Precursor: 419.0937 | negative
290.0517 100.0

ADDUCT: [M-H]-
FORMULA: C17H17FN6O4S
FRAGMENTS: 290.0517 C12H9FN5OS-
GROUPS: carboxylic acid; amide; thioether; benzene ring; imidazole; pyrimidine; aryl fluoride
SMILES: CC(=O)NC(CSc1nc2c(=O)[nH]c(N)nc2n1Cc1ccc(F)cc1)C(=O)O
INSTRUMENT: Orbitrap ID-X
COLLISION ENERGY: NCE 15%
